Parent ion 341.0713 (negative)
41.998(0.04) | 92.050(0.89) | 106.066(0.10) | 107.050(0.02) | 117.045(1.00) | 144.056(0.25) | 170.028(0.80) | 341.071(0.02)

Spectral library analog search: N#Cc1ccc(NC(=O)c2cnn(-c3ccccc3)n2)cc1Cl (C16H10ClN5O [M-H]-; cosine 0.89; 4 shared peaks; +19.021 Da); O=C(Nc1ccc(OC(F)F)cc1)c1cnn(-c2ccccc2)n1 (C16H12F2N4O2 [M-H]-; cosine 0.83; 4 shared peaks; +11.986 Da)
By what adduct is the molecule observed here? [M-H]-
Give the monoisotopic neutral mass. 342.0787
Neutral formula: C16H14N4O3S
Identify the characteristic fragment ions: 41.998 = cyanate
Output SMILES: Cc1ccc(S(=O)(=O)NC(=O)c2cnn(-c3ccccc3)n2)cc1
Which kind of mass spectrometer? Orbitrap ID-X
Which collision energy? NCE 45%
